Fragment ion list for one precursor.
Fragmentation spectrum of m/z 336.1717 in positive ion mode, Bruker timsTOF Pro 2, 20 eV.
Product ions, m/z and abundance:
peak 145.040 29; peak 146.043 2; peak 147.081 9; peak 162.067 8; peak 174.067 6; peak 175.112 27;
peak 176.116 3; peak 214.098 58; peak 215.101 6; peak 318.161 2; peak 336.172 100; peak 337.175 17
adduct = [M+H]+
neutral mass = 335.1634
precursor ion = C20H22N3O2+
fragments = 214.098 C12H12N3O+, 175.112 C12H15O+, 162.067 C8H8N3O+, 147.081 C10H11O+, 145.040 C8H5N2O+
formula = C20H21N3O2
groups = amide; benzene ring; pyridine; pyrrolidine; imidazole
smiles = CCOc1ccc(C2CCCN2C(=O)c2cn3ccccc3n2)cc1
name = 2-(4-ethoxyphenyl)-1-{imidazo[1,2-a]pyridine-2-carbonyl}pyrrolidine
